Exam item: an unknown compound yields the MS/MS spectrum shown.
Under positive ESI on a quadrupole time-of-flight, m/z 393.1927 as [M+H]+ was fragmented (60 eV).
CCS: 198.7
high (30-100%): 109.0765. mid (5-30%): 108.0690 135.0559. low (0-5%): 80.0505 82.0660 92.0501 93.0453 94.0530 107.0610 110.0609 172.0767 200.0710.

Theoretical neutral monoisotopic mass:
392.1848
Assign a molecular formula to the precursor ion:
C22H25N4O3+
Proposed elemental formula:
C22H24N4O3
SMILES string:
CCCOc1ccc(Oc2ncccc2CNC(=O)Nc2ccncc2C)cc1
